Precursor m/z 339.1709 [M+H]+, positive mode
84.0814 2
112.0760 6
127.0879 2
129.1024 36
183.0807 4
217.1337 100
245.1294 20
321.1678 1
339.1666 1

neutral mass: 338.1630
formula: C20H22N2O3
smiles: NC(=O)C1CCCN(C(=O)C(Oc2ccccc2)c2ccccc2)C1
instrument: Bruker timsTOF Pro 2
collision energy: 20 eV
ccs: 177.8
